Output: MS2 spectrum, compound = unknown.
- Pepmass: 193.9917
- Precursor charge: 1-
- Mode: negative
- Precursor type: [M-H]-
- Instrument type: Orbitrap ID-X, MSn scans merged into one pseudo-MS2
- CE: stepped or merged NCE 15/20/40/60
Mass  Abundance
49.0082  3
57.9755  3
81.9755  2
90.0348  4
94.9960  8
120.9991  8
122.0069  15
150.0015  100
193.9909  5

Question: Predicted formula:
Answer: C8H5NO3S
Question: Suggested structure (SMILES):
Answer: O=C(O)c1cc2ccsc2c(=O)[nH]1
